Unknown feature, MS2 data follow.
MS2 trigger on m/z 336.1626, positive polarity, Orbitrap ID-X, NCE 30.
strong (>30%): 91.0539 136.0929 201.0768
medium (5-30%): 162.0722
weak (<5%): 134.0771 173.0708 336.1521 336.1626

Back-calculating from [M+H]+, 336.1626 - 1.0073 yields a neutral mass of 335.1553 Da.
The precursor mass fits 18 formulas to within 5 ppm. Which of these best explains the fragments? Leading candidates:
C16H27F2NS2 +0.1 ppm, 96%
C16H19F2N5O -1.3 ppm, 100%
C15H23F2NO5 +2.7 ppm, 86%
Fragment-based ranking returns C16H19F2N5O; error = -1.3 ppm, RDBE = 9.
Breaking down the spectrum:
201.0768 C10H9N4O+, loss of C6H11F2N
162.0722 C7H10F2NO+, loss of C9H10N4
136.0929 C6H12F2N+, loss of C10H8N4O
91.0539 C7H7+, loss of C9H13F2N5O; benzyl/tropylium
This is N-(1-benzyl-1H-1,2,3-triazol-4-yl)-2-(difluoromethyl)piperidine-1-carboxamide (C16H19F2N5O): O=C(Nc1cn(Cc2ccccc2)nn1)N1CCCCC1C(F)F
